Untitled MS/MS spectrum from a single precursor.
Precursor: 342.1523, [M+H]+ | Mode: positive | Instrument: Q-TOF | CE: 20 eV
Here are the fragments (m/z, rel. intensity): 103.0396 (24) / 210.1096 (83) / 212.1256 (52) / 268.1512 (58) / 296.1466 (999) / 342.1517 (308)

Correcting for [M+H]+, the parent compound comes out at 342.1523 - 1.0073 = 341.1450 Da.
formula_candidates=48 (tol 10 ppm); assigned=C17H21F2NO4; error=+3.4 ppm; rdbe=7
Identify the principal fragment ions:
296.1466 C16H20F2NO2+, loss of formic acid (or H2O + CO) (CH2O2)
268.1512 C15H20F2NO+, loss of C2H2O3
212.1256 C12H16F2N+, loss of C5H6O4
210.1096 C12H14F2N+, loss of C5H8O4
The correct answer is 3-{4-[(3,4-difluorophenyl)methyl]piperidin-1-yl}-2-methoxy-2-methyl-3-oxopropanoic acid, C17H21F2NO4, SMILES COC(C)(C(=O)O)C(=O)N1CCC(Cc2ccc(F)c(F)c2)CC1.
